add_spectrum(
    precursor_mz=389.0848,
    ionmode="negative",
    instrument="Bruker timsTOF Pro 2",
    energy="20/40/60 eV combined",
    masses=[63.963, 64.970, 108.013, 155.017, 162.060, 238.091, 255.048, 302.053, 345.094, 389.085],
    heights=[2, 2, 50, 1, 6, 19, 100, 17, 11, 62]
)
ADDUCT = [M-H]-
CANDIDATE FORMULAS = C15H22N2O6S2 (+0.4 ppm), C18H19ClN4O2S (+0.9 ppm), C19H20ClN2O3P (+5.3 ppm), C18H18N2O6S (+9.0 ppm); 183 CHNOPSFCl formulas within 10 ppm
FORMULA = C15H22N2O6S2
PRECURSOR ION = C15H21N2O6S2-
FRAGMENTS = 345.094 C14H21N2O4S2-, 302.053 C12H16NO4S2-, 255.048 C7H15N2O4S2-, 238.091 C12H16NO2S-, 108.013 C2H6NO2S-
NEUTRAL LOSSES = CO2 (carbon dioxide) to 345.094
RDBE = 6
SMILES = O=S(=O)(c1cccc(C(=O)O)c1C)N1CCCC(S(=O)(=O)N(C)C)C1
